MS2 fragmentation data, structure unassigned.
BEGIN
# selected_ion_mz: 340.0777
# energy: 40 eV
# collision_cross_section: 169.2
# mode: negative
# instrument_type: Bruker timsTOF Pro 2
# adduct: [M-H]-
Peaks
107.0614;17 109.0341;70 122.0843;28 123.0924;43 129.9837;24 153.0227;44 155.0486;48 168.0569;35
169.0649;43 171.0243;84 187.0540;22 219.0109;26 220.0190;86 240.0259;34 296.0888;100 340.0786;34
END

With [M-H]- as the ion type, we get M = 340.0777 + 1.0073 = 341.0850.
Taking C14H16FN3O4S from the 83 candidates at 10 ppm (+1.2 ppm error, RDBE 8).
Candidate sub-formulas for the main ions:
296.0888 C13H15FN3O2S-, loss of carbon dioxide (CO2)
240.0259 C9H7FN3O2S-, loss of C5H8O2
220.0190 C9H6N3O2S-, loss of C5H9FO2
129.9837 C3H2N2O2S-, loss of C11H13FNO2
123.0924 C7H11N2-, loss of C7H4FNO4S
Our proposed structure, CC(C)Cn1cnc(S(=O)(=O)Nc2ccc(C(=O)O)cc2F)c1, matches the formula C14H16FN3O4S.
